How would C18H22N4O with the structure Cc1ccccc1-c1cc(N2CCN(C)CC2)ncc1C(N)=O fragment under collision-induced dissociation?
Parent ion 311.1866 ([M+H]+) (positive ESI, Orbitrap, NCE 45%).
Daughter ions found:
<pre>
280.144: 0.056
254.129: 1.000
237.102: 0.021
209.107: 0.172
84.081: 0.033
58.065: 0.028
</pre>
